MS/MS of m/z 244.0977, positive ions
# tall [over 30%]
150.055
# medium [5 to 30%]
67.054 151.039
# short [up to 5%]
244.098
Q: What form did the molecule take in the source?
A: [M+H-H2O]+
Q: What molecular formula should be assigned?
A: C14H15NO4
Q: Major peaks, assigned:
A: 151.039 C8H7O3+, 150.055 C8H8NO2+, 67.054 C5H7+
Q: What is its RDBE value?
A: 8
Q: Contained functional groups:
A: carboxylic acid, amide, methoxy, benzene ring
Q: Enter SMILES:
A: COc1cc(NC(=O)C2CC=CC2)ccc1C(=O)O
Q: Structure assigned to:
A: 4-(cyclopent-3-ene-1-amido)-2-methoxybenzoic acid
Q: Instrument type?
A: Orbitrap ID-X
Q: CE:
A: NCE 30
